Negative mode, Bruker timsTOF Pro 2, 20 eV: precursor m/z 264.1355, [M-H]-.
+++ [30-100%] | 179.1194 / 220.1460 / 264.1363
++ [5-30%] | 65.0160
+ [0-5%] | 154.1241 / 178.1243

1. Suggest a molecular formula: C13H19N3O3
2. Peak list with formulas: 220.1460 C12H18N3O-; 154.1241 C9H16NO-; 65.0160 C3HN2-
3. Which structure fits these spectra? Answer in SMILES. CC1(C(=O)Nc2cc(C(=O)O)[nH]n2)CCCCCC1
